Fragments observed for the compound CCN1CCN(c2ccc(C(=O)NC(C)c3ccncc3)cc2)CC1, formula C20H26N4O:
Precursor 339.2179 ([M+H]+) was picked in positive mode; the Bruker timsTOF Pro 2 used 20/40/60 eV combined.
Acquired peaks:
72.081(33); 77.039(35); 91.054(38); 105.034(126); 106.065(52); 117.058(31); 118.041(31); 118.064(31); 120.081(31); 121.077(50); 146.061(153); 160.101(45); 191.155(36); 217.134(949); 268.145(50); 339.218(1000)
Ion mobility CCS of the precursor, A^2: 200.0
